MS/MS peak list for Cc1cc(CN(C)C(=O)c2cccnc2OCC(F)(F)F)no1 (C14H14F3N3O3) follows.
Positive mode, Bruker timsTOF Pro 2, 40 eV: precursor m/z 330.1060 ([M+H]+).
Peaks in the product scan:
# MZ, RA
204.027, 100
184.021, 6
176.032, 19
128.031, 2
124.020, 5
96.025, 10
CCS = 164.5
